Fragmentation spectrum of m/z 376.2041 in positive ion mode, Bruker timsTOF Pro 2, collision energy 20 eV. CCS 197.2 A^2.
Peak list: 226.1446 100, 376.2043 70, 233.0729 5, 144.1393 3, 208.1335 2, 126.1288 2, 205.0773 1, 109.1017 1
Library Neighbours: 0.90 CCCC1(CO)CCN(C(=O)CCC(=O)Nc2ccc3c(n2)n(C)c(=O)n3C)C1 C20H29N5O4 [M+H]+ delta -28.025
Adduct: [M+H]+
Neutral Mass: 375.1958
Formula: C20H26FN3O3
Smiles: CCC1(CO)CCN(C(=O)CCc2nc(-c3ccc(F)c(C)c3)no2)CC1
Name: 1-[4-ethyl-4-(hydroxymethyl)piperidin-1-yl]-3-[3-(4-fluoro-3-methylphenyl)-1,2,4-oxadiazol-5-yl]propan-1-one
